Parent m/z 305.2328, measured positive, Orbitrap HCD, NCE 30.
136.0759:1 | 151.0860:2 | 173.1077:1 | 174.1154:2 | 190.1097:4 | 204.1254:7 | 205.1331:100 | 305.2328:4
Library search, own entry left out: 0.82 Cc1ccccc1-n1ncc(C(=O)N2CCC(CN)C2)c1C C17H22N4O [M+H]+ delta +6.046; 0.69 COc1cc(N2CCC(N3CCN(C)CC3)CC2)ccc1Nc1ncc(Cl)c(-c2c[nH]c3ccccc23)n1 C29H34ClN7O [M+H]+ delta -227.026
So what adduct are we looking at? [M+H]+
Formulas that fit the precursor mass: C17H36S2 (-1.1 ppm), C16H32O5 (+1.8 ppm), C10H25FN10 (+2.5 ppm), C17H28N4O (-2.6 ppm)
What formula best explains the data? C17H28N4O
Assign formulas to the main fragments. 205.1331 C12H17N2O+, 204.1254 C12H16N2O+, 190.1097 C11H14N2O+
Enter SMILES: COc1cc(N2CCC(N3CCN(C)CC3)CC2)ccc1N
